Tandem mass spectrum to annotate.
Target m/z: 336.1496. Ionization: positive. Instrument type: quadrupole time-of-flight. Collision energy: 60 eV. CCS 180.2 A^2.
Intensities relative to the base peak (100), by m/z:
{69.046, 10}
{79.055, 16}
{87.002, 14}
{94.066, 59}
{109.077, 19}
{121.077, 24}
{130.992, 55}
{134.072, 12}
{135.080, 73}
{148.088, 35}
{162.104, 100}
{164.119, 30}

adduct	[M+H]+
neutral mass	335.1416
fragments	162.104 C9H12N3+; 130.992 C3H3N2O2S+; 94.066 C6H8N+
formula	C15H21N5O2S
name	N-(4-methyl-5,6,7,8-tetrahydroquinazolin-2-yl)-1-(propan-2-yl)-1H-imidazole-4-sulfonamide
smiles	Cc1nc(NS(=O)(=O)c2cn(C(C)C)cn2)nc2c1CCCC2
